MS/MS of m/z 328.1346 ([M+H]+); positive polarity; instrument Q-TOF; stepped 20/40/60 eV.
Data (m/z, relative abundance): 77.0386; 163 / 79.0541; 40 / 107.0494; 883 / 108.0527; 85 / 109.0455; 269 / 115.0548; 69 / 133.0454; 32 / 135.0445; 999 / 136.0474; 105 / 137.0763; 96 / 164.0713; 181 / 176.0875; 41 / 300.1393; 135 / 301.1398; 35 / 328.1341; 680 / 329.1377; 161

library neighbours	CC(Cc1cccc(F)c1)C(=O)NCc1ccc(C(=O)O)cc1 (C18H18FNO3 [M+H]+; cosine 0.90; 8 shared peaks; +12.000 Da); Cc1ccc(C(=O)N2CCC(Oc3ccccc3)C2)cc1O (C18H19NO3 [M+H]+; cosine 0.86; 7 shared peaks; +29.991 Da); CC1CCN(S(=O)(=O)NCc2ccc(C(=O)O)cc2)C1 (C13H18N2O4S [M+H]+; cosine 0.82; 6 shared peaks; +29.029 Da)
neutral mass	327.1271
candidate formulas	C13H26ClNO4S (+0.7 ppm), C19H18FNO3 (+0.8 ppm), C12H23FNO6P (+8.0 ppm), C15H14FN7O (+9.0 ppm); 47 CHNOPSFCl formulas within 10 ppm
formula	C19H18FNO3
fragments	300.1393 C18H19FNO2+, 135.0445 C8H7O2+, 109.0455 C7H6F+, 107.0494 C7H7O+, 77.0386 C6H5+
neutral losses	CO (carbon monoxide) to 300.1393
smiles	CN(Cc1ccc(C(=O)O)cc1)C(=O)C1(c2ccccc2F)CC1
